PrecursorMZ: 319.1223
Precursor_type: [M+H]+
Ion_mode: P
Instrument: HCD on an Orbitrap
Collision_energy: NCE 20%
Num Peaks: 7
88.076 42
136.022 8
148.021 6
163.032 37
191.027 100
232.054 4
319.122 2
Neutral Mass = 318.1150
Precursor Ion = C15H19N4O2S+
Fragments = 163.032 C8H7N2S+, 136.022 C7H6NS+, 88.076 C4H10NO+
Formula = C15H18N4O2S
Rdbe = 9
Groups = tertiary amine, aniline nitrogen, nitrile, morpholine, thiophene
Smiles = Cc1nc(C#N)c(NCC(c2cccs2)N2CCOCC2)o1
